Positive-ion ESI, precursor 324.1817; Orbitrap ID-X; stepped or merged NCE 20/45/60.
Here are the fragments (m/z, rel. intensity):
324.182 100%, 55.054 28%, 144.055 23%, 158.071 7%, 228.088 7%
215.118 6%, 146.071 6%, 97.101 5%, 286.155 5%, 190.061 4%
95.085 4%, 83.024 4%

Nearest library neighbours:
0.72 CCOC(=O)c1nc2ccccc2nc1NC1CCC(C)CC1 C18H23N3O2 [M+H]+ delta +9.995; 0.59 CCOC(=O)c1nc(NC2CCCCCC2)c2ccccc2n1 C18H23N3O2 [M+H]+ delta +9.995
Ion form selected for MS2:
[M+H]+
Which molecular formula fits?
C18H21N5O
Ion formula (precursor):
C18H22N5O+
Which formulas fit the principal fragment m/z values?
228.088 C11H10N5O+, 158.071 C9H8N3+, 146.071 C8H8N3+, 144.055 C8H6N3+, 97.101 C7H13+, 95.085 C7H11+, 83.024 C3H3N2O+, 55.054 C4H7+
Which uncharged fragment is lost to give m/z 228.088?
C7H12
Candidate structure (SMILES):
Cc1nnc(-c2nnc(NCC3CCCCC3)c3ccccc23)o1
Identified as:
N-(CYCLOHEXYLMETHYL)-4-(5-METHYL-1,3,4-OXADIAZOL-2-YL)PHTHALAZIN-1-AMINE
